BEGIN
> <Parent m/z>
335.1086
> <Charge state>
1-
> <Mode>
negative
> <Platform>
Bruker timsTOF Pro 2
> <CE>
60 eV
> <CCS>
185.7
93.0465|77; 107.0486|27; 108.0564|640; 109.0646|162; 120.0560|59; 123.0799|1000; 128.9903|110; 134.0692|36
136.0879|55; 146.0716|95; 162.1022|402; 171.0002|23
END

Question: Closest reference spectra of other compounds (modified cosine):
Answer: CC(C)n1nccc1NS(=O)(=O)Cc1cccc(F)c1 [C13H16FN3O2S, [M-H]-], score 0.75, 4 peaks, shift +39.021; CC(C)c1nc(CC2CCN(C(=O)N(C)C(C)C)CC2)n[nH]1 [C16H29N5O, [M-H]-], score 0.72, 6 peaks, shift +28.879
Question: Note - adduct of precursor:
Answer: [M-H]-
Question: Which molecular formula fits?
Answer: C16H18ClFN4O
Question: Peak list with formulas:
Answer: 162.1022 C9H12N3-; 146.0716 C8H8N3-; 136.0879 C7H10N3-; 128.9903 C6H3ClF-; 120.0560 C6H6N3-; 108.0564 C5H6N3-
Question: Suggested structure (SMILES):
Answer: CC(C)c1nc2n(n1)CC(NC(=O)c1cc(F)cc(Cl)c1)CC2
Question: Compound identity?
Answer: 3-chloro-5-fluoro-N-[2-(propan-2-yl)-5H,6H,7H,8H-[1,2,4]triazolo[1,5-a]pyridin-6-yl]benzamide
